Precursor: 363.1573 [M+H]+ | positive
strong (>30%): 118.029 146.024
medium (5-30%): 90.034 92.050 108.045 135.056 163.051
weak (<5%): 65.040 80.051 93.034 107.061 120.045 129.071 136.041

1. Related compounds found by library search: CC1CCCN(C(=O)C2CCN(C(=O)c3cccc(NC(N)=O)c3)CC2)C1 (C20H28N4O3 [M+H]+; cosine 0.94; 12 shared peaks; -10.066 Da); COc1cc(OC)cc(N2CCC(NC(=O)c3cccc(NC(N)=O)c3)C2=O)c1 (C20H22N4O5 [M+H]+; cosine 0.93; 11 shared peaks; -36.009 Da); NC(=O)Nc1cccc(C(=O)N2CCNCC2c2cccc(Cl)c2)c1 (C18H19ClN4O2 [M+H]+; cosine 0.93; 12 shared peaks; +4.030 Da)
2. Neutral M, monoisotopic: 362.1491
3. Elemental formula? C19H18N6O2
4. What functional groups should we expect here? amide; urea; benzene ring
5. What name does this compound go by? {3-[3-(4-phenyl-1H-1,2,3-triazol-1-yl)azetidine-1-carbonyl]phenyl}urea
6. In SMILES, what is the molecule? NC(=O)Nc1cccc(C(=O)N2CC(n3cc(-c4ccccc4)nn3)C2)c1
7. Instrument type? Bruker timsTOF Pro 2
8. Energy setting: 60 eV
9. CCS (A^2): 181.7
